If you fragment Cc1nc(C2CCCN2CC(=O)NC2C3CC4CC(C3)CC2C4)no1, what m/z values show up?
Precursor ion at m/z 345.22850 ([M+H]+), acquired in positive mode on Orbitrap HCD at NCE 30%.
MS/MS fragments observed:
82.06499 2 C5H8N+
127.08617 2 C6H11N2O+
135.11675 22 C10H15+
166.09750 11 C8H12N3O+
175.08664 42
261.19603 100 C16H25N2O+
345.22791 4 C19H29N4O2+
